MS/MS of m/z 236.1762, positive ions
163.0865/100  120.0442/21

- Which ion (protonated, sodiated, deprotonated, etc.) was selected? [M+H]+
- neutral_monoisotopic_mass: 235.1685
- Formula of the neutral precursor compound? C13H21N3O
- Which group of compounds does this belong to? Benzenoids > Benzene and substituted derivatives > Benzoic acids and derivatives
- Which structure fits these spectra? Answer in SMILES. CCN(CC)CCNC(=O)c1ccc(N)cc1
- Which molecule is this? Procainamide
- MS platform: Orbitrap ID-X
- Collision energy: 30% (normalized)
